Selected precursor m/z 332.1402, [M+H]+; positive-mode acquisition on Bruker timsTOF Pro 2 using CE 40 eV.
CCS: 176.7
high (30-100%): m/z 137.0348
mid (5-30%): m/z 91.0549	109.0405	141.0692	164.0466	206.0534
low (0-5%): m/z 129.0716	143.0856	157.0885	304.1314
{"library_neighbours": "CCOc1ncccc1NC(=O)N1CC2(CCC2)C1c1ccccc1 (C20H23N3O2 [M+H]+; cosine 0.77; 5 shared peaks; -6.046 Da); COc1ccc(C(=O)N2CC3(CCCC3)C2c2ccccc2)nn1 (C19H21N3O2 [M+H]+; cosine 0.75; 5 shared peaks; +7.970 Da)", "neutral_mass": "331.1332", "candidate_formulas": "C17H18FN3O3 (-0.9 ppm), C14H19F2N3O4 (-4.3 ppm), C17H21ClF3N (+4.4 ppm), C17H21N3O2S (-7.6 ppm); 57 CHNOPSFCl formulas within 10 ppm", "formula": "C17H18FN3O3", "precursor_ion": "C17H19FN3O3+", "fragments": "141.0692 C11H9+, 137.0348 C6H5N2O2+", "rdbe": "10", "smiles": "Cn1ncc(C(=O)O)c1C(=O)N1CC(F)C(Cc2ccccc2)C1"}
